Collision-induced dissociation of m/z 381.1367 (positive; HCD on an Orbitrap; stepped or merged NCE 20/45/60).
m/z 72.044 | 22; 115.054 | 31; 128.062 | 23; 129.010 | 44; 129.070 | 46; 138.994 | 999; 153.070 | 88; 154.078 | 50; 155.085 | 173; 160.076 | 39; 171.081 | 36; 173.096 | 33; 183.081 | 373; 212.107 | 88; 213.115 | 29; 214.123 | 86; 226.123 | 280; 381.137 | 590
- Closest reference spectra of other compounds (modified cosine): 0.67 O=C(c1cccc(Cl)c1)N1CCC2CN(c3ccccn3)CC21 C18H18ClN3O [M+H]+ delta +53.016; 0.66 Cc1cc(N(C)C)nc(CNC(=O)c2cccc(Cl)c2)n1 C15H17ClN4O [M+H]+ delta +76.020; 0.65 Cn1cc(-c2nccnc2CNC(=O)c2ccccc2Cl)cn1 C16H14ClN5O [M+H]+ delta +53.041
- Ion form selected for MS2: [M+H]+
- Neutral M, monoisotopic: 380.1292
- Based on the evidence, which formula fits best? C22H21ClN2O2
- Which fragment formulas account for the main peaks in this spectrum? 226.123 C15H16NO+; 183.081 C13H11O+; 138.994 C7H4ClO+
- Annotated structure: O=C(c1ccc(Cl)cc1)N1CCC(=Cc2ccc(C3=NCCO3)cc2)CC1
